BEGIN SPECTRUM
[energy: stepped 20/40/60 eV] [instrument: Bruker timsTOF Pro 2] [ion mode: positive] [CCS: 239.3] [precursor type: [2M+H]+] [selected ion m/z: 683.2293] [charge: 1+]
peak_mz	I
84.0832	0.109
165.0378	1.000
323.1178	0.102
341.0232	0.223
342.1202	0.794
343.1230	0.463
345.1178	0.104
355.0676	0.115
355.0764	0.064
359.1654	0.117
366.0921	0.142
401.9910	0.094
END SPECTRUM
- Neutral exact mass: 341.1119
- What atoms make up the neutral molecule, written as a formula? C16H23NO3S2
- SMILES: CS(=O)(=O)CC1CCCCN1C(=O)c1csc2c1CCCC2
